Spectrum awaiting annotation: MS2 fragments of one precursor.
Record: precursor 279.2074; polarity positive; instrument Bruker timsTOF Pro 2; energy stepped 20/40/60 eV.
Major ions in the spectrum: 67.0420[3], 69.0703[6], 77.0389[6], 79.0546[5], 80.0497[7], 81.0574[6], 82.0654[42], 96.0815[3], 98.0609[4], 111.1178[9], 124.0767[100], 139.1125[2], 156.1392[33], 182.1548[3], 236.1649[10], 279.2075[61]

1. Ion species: [M+H]+
2. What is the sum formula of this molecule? C16H26N2O2
3. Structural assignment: CCC1CCC(C(=O)NC(C)c2c(C)noc2C)CC1
4. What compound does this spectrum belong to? (1s,4r)-N-[1-(3,5-dimethyl-1,2-oxazol-4-yl)ethyl]-4-ethylcyclohexane-1-carboxamide
